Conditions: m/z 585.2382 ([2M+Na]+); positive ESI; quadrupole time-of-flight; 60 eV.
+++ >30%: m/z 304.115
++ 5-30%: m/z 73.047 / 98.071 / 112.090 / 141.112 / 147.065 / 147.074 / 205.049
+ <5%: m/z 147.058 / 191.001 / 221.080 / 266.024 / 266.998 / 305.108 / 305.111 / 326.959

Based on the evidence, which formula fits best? C12H18F3NO3
Determine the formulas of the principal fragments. 112.090 C7H12O+, 98.071 C6H10O+
Structure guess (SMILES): C1(C(=O)OC)(N(C)C(=O)CC(F)(F)F)CCCCC1
Library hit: methyl 1-(3,3,3-trifluoro-N-methylpropanamido)cyclohexane-1-carboxylate
